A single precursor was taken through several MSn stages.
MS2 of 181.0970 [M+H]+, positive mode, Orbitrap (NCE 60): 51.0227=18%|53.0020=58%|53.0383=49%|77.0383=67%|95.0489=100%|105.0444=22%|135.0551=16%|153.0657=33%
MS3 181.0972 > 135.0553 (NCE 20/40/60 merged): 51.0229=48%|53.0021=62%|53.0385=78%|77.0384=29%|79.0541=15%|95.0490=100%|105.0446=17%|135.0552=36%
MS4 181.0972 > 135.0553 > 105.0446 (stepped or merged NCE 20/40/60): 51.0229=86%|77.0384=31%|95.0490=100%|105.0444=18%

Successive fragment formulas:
C9H13N2O2+ -(C2H6O)-> C7H7N2O+ -(CH2O)-> C6H5N2+
{"formula": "C9H12N2O2", "smiles": "O=C(O)c1cc(C2CC2)nn1CC", "name": "3-cyclopropyl-1-ethyl-1H-pyrazole-5-carboxylic acid"}
